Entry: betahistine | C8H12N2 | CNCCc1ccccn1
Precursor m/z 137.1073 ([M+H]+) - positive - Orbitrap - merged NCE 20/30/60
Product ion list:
m/z 94.0648: 1.000 "C6H8N+"; m/z 44.0493: 0.492 "C2H6N+"; m/z 137.1071: 0.156 "C8H13N2+"; m/z 106.0648: 0.129 "C7H8N+"; m/z 53.0383: 0.049; m/z 78.0335: 0.024 "C5H4N+"
